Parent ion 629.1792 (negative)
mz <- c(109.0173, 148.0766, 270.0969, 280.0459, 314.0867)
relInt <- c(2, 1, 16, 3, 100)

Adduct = [2M-H]-
Neutral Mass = 315.0929
Formula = C17H17NO3S
Fragments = 314.0867 C17H16NO3S-, 270.0969 C16H16NOS-
Rdbe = 10
Groups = carboxylic acid, amide, benzene ring, thiophene
Smiles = c12ccsc1CCN(C(=O)CCc1ccc(C(=O)O)cc1)C2
Instrument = Bruker timsTOF Pro 2
Collision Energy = 40 eV
Ccs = 241.6
